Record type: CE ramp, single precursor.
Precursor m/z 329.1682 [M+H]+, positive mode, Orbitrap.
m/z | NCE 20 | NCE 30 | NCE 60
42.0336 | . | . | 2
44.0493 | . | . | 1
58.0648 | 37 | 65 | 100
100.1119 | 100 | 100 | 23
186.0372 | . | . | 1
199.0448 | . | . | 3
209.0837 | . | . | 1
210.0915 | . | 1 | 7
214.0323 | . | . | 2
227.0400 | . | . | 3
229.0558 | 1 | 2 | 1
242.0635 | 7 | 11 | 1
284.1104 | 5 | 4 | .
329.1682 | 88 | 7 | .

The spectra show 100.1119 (C6H14N+) as the strongest signal at low energy, with 58.0648 (C3H8N+) taking its place at high energy.
{"formula": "C19H24N2OS", "class": "Phenothiazines", "smiles": "COc1ccc2c(c1)N(CC(C)CN(C)C)c1ccccc1S2", "name": "Levomepromazine"}
